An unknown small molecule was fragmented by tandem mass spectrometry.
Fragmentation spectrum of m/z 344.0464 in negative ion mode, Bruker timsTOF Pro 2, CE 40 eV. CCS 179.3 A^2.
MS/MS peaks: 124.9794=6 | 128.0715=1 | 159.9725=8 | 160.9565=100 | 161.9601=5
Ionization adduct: [M-H]-. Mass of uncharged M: 345.0535. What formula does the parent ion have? C15H16Cl2NO4-. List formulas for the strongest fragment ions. 160.9565 C6H3Cl2O-; 124.9794 C6H2ClO-. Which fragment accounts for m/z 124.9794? C6H2ClO-. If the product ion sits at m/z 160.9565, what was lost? C9H13NO3. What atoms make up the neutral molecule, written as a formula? C15H17Cl2NO4. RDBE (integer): 7. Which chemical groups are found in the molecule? carboxylic acid; amide; benzene ring; aryl chloride. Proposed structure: CC(Oc1ccc(Cl)cc1Cl)C(=O)NC1CCCC1C(=O)O.
